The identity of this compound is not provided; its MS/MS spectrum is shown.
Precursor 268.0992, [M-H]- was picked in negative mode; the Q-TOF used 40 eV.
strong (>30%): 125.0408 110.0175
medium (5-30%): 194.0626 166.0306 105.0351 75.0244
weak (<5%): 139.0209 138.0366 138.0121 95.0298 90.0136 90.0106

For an [M-H]- ion, the uncharged species has mass 268.0992 + 1.0073 = 269.1065 Da.
Got 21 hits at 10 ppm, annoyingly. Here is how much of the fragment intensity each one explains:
C13H16FNO4 +0.5 ppm, 100%
C16H15NO3 +4.8 ppm, 99%
C10H16N5O2P +8.6 ppm, 96%
Coverage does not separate C13H16FNO4 from C16H15NO3; the formula is C13H16FNO4 (+0.5 ppm, RDBE 6).
Diagnostic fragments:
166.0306 C8H5FNO2-, loss of C5H10O2
125.0408 C7H6FO-, loss of C6H9NO3
110.0175 C6H3FO-, loss of C7H12NO3
105.0351 C7H5O-, loss of C6H10FNO3
75.0244 C6H3-, loss of C7H12FNO4
Explained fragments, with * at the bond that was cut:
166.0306 *NC(=O)c1ccc(OC)c(F)c1
125.0408 *c1ccc(OC)c(F)c1
110.0175 *Oc1ccc(*)cc1F
105.0351 *c1ccc(OC)c(*)c1
These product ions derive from COc1ccc(C(=O)NC(C(=O)O)C(C)C)cc1F, molecular formula C13H16FNO4.
